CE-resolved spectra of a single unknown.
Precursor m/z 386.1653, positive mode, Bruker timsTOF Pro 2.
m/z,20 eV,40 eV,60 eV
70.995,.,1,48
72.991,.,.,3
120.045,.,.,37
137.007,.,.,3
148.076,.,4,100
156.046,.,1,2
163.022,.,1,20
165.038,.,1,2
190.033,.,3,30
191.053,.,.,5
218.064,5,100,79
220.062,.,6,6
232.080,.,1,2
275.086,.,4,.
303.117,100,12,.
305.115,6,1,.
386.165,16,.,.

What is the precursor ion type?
[M+H]+
Assigned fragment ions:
303.117 C16H19N2O2S+; 218.064 C12H12NOS+; 190.033 C10H8NOS+
Give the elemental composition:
C19H23N5O2S
Compound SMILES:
C1CN(Cc2csc(-c3ccc(OCC)cc3)n2)C(c2ncnn2C)CO1
Name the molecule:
4-{[2-(4-ethoxyphenyl)-1,3-thiazol-4-yl]methyl}-3-(1-methyl-1H-1,2,4-triazol-5-yl)morpholine
